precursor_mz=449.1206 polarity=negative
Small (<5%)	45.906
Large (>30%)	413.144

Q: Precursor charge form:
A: [M+Cl]-
Q: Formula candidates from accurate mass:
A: C24H22N4OS (-0.6 ppm), C18H21F3N4O4 (-0.7 ppm), C21H23FN4O2S (-3.3 ppm), C12H25F2N8O2PS (-3.6 ppm), C14H23N8O5P (-4.1 ppm); 87 CHNOPSFCl formulas within 5 ppm
Q: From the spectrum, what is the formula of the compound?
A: C18H21F3N4O4
Q: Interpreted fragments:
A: 413.144 C18H20F3N4O4-
Q: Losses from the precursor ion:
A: ClH (hydrogen chloride) to 413.144
Q: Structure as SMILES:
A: CCN1CCC2(CC1)NC(=O)N(CC(=O)Nc1ccc(OC(F)(F)F)cc1)C2=O
Q: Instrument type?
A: Orbitrap ID-X
Q: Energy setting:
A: NCE 20%
